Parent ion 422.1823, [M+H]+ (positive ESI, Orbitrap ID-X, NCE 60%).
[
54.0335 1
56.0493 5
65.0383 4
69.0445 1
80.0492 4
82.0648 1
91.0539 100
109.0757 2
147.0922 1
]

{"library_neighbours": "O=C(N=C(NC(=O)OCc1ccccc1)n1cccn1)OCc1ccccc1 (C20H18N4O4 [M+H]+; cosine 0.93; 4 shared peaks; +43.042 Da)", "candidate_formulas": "C22H23N5O4 (0.0 ppm), C19H24FN5O5 (-2.7 ppm), C17H23F4N5O3 (+3.1 ppm), C16H32N5O2PS2 (+3.6 ppm), C13H31N3O10S (+4.8 ppm); 68 CHNOPSFCl formulas within 5 ppm", "formula": "C22H23N5O4", "precursor_ion": "C22H24N5O4+", "rdbe": "14", "smiles": "O=C(NCC(=O)N1CC(n2cc(COc3ccccc3)nn2)C1)OCc1ccccc1"}
